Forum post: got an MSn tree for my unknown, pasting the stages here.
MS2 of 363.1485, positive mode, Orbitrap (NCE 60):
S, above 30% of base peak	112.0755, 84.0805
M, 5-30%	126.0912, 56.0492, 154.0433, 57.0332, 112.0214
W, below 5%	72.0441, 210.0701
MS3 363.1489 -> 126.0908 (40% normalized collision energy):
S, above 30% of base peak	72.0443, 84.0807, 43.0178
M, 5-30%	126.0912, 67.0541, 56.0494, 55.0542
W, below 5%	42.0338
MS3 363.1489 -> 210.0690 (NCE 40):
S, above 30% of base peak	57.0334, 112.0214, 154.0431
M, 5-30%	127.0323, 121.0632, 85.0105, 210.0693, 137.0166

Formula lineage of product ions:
C17H23N4O3S+ -(C10H11N3O2S)-> C7H12NO+
C17H23N4O3S+ -(C8H11NO2)-> C9H12N3OS+
{"adduct": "[M+H]+", "formula": "C17H22N4O3S", "smiles": "CCc1nnc(-c2cc(NC(=O)C3CCN(C(C)=O)CC3)c(C)s2)o1", "name": "1-ACETYL-N-[5-(5-ETHYL-1,3,4-OXADIAZOL-2-YL)-2-METHYLTHIOPHEN-3-YL]PIPERIDINE-4-CARBOXAMIDE"}
